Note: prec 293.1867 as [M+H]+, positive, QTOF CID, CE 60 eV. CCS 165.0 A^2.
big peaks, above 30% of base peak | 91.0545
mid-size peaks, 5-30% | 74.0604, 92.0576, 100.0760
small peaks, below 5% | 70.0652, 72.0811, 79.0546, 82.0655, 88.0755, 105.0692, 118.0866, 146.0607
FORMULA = C16H24N2O3
DIAGNOSTIC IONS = 100.0760 = methylene-morpholinium, 91.0545 = benzyl/tropylium
SMILES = CCC(CNC(=O)N1CCOC(CO)C1)c1ccccc1
NAME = 2-(hydroxymethyl)-N-(2-phenylbutyl)morpholine-4-carboxamide
